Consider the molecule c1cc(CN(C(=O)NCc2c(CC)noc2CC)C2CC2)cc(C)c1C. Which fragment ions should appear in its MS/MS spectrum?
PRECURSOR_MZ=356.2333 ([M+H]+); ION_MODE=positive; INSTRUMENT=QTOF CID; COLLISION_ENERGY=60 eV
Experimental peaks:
TALL (> 30 %): [119.0864]
MEDIUM (5–30 %): [91.0548, 103.0549, 104.0627, 117.0707]
SHORT (≤ 5 %): [77.0393, 79.0548, 93.0705]
Ion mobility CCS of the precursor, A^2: 186.2
